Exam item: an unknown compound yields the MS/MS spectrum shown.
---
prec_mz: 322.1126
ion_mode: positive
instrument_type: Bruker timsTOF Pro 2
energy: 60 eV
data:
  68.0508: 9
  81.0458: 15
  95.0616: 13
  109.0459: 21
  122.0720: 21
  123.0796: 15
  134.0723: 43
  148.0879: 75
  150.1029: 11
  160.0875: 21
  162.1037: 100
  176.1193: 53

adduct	[M+H]+
formula	C16H17ClFN3O
groups	benzene ring; aryl fluoride; aryl chloride
name	1-[2-(2-chloro-4-fluorophenoxy)ethyl]-3,5-dicyclopropyl-1H-1,2,4-triazole
smiles	Fc1ccc(OCCn2nc(C3CC3)nc2C2CC2)c(Cl)c1
